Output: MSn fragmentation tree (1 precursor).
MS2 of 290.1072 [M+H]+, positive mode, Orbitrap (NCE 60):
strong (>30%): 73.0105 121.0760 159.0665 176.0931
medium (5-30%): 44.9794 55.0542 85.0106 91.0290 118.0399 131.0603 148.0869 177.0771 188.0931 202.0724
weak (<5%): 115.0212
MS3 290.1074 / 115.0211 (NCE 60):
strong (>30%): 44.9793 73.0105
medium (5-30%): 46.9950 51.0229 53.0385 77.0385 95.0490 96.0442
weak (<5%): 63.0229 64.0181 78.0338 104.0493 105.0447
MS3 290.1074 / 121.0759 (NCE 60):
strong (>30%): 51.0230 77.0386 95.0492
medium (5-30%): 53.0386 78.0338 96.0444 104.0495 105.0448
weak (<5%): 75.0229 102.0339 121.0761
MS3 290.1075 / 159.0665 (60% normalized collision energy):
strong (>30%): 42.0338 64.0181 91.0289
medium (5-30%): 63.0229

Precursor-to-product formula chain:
C13H16N5OS+, minus C8H9N5 gives C5H7OS+
C13H16N5OS+, minus C6H7N3OS gives C7H9N2+
C13H16N5OS+, minus C5H9NOS gives C8H7N4+
Assigned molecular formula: C13H15N5OS. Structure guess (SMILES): Cc1nc(-c2ccnc(NC(=O)CC3CSC3)c2)n[nH]1.
